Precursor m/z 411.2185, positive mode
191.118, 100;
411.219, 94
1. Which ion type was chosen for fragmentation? [M+H]+
2. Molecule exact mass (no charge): 410.2118
3. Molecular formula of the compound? C23H27FN4O2
4. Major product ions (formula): 191.118 C11H15N2O+
5. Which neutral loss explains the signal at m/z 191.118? C12H13FN2O
6. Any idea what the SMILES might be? Cc1nc2n(c(=O)c1CCN1CCC(c3noc4cc(F)ccc34)CC1)CCCC2
7. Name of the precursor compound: risperidone
8. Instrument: Orbitrap ID-X
9. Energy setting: 20% (normalized)
